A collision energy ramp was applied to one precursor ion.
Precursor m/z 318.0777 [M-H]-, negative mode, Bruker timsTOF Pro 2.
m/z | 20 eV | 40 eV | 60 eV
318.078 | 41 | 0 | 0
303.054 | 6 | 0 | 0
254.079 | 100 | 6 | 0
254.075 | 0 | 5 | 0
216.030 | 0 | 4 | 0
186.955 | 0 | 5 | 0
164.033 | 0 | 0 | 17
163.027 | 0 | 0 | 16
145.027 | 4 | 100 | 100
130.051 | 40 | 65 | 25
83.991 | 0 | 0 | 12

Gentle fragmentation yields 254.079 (C13H11F3NO-) as the main ion, while stronger fragmentation makes 145.027 (C7H4F3-) the main ion.
Identify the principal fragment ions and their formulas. 254.079 C13H11F3NO-; 145.027 C7H4F3-. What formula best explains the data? C14H16F3NO2S. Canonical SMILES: CS(=O)C1(CNC(=O)c2cccc(C(F)(F)F)c2)CCC1.
